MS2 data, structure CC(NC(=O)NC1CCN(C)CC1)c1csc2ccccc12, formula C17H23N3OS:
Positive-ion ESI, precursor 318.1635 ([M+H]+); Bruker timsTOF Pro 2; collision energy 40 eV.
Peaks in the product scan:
+++ [> 30 %]:
98.097 [C6H12N+]; 161.043 [C10H9S+]
++ [5–30 %]:
115.124 [C6H15N2+]; 117.071; 128.063; 141.103 [C7H13N2O+]; 163.040
+ [≤ 5 %]:
70.065 [C4H8N+]
Collision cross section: 173.4
